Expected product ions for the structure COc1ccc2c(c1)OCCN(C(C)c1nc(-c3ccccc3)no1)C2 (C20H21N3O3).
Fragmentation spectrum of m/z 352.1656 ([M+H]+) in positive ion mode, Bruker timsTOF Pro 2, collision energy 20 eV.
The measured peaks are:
large, > 30 %: 206.119 [C12H16NO2+]. medium, 5–30 %: 163.075 [C10H11O2+] 216.118.
